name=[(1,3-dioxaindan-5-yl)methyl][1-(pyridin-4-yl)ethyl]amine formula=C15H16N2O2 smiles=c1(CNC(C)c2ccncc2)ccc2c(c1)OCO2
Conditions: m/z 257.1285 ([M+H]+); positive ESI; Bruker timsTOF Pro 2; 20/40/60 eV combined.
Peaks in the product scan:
mz	77.039	79.054	80.050	94.066	105.035	107.061	135.045	257.130
Abundance	177	49	60	28	54	20	999	83
annotation	C6H5+	C6H7+	C5H6N+	C6H8N+	C7H5O+	C6H7N2+	C8H7O2+	C15H17N2O2+
Ion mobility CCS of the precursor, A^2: 159.5
